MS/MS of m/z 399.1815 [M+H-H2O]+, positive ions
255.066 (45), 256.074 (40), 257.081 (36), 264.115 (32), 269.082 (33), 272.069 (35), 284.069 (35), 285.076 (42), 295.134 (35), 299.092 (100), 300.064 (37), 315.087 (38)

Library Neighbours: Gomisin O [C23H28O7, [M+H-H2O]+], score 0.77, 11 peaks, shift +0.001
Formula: C23H28O7
Fragments: 299.092 C17H15O5+, 285.076 C16H13O5+, 255.066 C15H11O4+
Rdbe: 10
Smiles: COc1cc2c(c(OC)c1OC)-c1c(cc3c(c1OC)OCO3)CC(C)C(C)(O)C2
Name: Schisandrol B
Reported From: Schisandra chinensis, Kadsura interior, Kadsura heteroclita, Schisandra sphenanthera and others
Instrument: Orbitrap ID-X
Collision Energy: 60% (normalized)
